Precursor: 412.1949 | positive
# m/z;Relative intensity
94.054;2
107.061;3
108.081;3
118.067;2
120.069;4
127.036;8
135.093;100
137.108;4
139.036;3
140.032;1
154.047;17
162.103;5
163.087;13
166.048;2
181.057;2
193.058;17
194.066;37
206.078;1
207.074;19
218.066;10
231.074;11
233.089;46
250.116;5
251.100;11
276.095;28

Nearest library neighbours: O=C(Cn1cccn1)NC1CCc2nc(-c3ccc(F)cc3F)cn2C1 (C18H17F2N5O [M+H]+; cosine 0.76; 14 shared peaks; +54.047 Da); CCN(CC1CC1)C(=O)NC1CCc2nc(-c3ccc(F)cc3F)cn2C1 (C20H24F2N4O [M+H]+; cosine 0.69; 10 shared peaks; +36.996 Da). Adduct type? [M+H]+. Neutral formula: C22H23F2N5O. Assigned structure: O=C(Cc1cn2c(n1)CCCC2)NC1CCc2nc(-c3ccc(F)cc3F)cn2C1. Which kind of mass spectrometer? Bruker timsTOF Pro 2. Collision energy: 60 eV. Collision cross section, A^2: 200.1.
